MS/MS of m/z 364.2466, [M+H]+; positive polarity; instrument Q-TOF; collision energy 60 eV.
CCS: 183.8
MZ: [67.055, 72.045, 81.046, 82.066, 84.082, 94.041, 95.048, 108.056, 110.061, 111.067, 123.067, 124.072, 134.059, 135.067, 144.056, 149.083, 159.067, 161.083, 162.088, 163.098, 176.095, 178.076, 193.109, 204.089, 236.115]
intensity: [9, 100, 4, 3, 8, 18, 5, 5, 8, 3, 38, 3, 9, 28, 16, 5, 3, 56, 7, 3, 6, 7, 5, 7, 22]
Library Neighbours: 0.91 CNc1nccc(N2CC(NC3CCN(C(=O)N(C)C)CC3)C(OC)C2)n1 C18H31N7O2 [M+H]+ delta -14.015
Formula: C17H29N7O2
Precursor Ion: C17H30N7O2+
Fragments: 161.083 C8H9N4+; 135.067 C6H7N4+; 123.067 C5H7N4+; 94.041 C4H4N3+; 72.045 C3H6NO+
Diagnostic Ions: 84.082 = tetrahydropyridinium (piperidine type)
Smiles: COC1CN(c2ccnc(N)n2)CC1NC1CCN(C(=O)N(C)C)CC1
